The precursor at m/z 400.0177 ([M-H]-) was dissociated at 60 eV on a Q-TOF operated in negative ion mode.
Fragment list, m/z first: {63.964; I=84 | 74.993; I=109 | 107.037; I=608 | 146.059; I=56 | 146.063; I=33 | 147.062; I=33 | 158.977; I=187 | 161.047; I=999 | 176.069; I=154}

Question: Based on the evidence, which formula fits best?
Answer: C17H17Cl2NO4S
Question: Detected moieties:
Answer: amide, sulfone, methoxy, benzene ring, aryl chloride
Question: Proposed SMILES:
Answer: COc1ccccc1NC(=O)C(C)S(=O)(=O)Cc1ccc(Cl)c(Cl)c1
